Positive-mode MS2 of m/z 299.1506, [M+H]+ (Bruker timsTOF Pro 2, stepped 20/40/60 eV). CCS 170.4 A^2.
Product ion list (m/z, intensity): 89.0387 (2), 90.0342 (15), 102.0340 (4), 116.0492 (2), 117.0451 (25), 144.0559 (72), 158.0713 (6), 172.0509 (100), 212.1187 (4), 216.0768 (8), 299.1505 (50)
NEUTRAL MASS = 298.1430
FRAGMENTS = 216.0768 C11H10N3O2+; 172.0509 C9H6N3O+; 144.0559 C8H6N3+; 102.0340 C7H4N+; 90.0342 C6H4N+
FORMULA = C16H18N4O2
RDBE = 10
SMILES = O=C(c1cccc(-c2ncn[nH]2)c1)N1CCOC2(CCC2)C1
NAME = 8-[3-(1H-1,2,4-triazol-5-yl)benzoyl]-5-oxa-8-azaspiro[3.5]nonane
